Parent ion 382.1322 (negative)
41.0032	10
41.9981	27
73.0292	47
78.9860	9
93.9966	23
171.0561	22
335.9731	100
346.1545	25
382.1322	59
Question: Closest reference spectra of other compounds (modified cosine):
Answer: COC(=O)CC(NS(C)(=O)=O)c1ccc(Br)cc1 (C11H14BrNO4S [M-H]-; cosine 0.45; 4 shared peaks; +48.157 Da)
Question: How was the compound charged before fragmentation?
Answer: [M+Cl]-
Question: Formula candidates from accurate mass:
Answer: C13H25N5O4S (+0.2 ppm), C21H21N3O2 (-1.7 ppm), C10H23F2N5O6 (+3.3 ppm), C18H22FN3O3 (-5.0 ppm); 23 CHNOPSFCl formulas within 5 ppm
Question: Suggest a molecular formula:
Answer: C21H21N3O2
Question: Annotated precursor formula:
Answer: C21H21ClN3O2-
Question: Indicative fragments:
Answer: 41.9981 = cyanate
Question: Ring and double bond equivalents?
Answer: 13
Question: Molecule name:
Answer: N-[(1H-indol-7-yl)methyl]-3H-spiro[2-benzofuran-1,3'-pyrrolidine]-1'-carboxamide
Question: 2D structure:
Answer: O=C(NCc1cccc2cc[nH]c12)N1CCC2(C1)OCc1ccccc12
Question: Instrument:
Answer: Orbitrap ID-X, MSn scans merged into one pseudo-MS2
Question: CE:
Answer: merged NCE 15/20/40/60
